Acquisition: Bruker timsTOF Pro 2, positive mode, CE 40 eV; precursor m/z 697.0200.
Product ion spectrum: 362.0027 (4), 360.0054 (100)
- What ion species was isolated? [2M+Na]+
- Proposed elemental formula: C13H11ClF3NO2S
